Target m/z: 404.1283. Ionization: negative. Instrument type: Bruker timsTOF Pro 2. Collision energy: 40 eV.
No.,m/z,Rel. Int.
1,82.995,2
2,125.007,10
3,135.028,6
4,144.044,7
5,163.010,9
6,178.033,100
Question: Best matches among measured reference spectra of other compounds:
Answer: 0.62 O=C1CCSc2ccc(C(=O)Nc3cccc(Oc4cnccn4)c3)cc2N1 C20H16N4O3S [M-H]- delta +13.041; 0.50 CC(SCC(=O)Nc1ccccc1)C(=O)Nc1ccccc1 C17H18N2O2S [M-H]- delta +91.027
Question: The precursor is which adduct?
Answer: [M+HCOO]-
Question: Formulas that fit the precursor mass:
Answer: C18H21N3O3S (-0.7 ppm), C16H18FN7S (-7.6 ppm), C12H27FN3O2PS2 (+9.6 ppm), C12H21ClF3N5O2 (-9.7 ppm); 80 CHNOPSFCl formulas within 10 ppm
Question: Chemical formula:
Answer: C18H21N3O3S
Question: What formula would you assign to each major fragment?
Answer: 178.033 C9H8NOS-, 163.010 C8H5NOS-
Question: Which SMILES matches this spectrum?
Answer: O=C(Cc1nc(-c2ccsc2)oc1C)N1CC(NC(=O)C2CCC2)C1
